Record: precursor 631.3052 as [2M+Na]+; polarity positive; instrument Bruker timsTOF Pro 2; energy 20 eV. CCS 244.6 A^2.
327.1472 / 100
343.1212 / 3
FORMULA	C20H20N2O
PRECURSOR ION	C40H40N4NaO2+
